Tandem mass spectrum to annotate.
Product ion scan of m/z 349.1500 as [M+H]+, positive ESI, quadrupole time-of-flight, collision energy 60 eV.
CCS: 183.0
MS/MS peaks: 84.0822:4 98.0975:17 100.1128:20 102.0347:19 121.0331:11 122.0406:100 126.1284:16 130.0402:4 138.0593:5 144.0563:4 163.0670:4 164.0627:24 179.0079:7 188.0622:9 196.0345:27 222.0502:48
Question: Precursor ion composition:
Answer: C17H22FN4OS+
Question: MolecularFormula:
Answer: C17H21FN4OS
Question: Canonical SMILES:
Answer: C1CC(C)CCN1C(=O)C(C)Sc1nc(-c2ccccc2F)n[nH]1
